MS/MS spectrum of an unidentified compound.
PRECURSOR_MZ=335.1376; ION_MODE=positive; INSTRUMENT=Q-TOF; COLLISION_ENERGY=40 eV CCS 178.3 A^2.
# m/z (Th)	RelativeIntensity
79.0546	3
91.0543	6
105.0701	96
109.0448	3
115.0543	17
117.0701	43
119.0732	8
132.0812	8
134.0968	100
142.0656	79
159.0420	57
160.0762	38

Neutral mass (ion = [M+H]+): 335.1376 - 1.0073 = 334.1303 Da.
62 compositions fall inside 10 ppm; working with C18H17F3N2O (+3.1 ppm; RDBE 10).
Fragments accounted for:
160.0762 C10H10NO+, loss of C8H8F3N
159.0420 C8H6F3+, loss of C10H12N2O
142.0656 C10H8N+, loss of C8H10F3NO
134.0968 C9H12N+, loss of C9H6F3NO
132.0812 C9H10N+, loss of C9H8F3NO
119.0732 C8H9N+, loss of C10H9F3NO
117.0701 C9H9+, loss of C9H9F3N2O
115.0543 C9H7+, loss of C9H11F3N2O
105.0701 C8H9+, loss of C10H9F3N2O
Everything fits O=C(NCc1cccc(C(F)(F)F)c1)N1CCc2ccccc2C1, a C18H17F3N2O molecule.
